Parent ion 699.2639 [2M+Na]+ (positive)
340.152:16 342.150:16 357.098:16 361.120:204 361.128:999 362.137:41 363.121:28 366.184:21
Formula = C18H18N4O3
Instrument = Bruker timsTOF Pro 2
Collision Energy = 20 eV
Ccs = 254.3
